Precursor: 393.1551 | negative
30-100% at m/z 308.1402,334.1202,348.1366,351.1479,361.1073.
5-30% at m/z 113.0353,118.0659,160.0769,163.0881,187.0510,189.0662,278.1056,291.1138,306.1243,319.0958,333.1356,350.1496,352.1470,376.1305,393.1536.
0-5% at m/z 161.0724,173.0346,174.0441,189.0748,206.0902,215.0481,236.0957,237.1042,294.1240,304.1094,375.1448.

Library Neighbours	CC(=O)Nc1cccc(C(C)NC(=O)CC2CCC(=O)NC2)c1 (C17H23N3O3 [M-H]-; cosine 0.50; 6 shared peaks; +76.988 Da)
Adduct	[M-H]-
Neutral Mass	394.1641
Candidate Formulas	C22H23FN4S (-0.9 ppm), C16H23ClN8O2 (-2.2 ppm), C17H26N6OS2 (+3.6 ppm), C21H22N4O4 (-4.4 ppm); 121 CHNOPSFCl formulas within 10 ppm
Formula	C21H22N4O4
Smiles	CC(=O)N1CCc2cc(C(=O)Nc3cccc(C(=O)N(C)CC(N)=O)c3)ccc21
Instrument	Bruker timsTOF Pro 2
Collision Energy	40 eV
Ccs	202.6
